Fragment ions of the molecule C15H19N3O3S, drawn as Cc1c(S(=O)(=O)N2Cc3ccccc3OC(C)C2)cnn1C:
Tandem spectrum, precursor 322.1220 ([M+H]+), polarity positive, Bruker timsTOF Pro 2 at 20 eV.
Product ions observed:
107.0497;0.06
146.0975;0.02
147.0809;0.05
159.0232;0.40
161.0189;0.02
162.0922;0.10
201.1032;0.03
216.0807;0.46
218.0773;0.03
226.0540;0.21
265.0646;0.07
322.1223;1.00
Collision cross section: 165.8
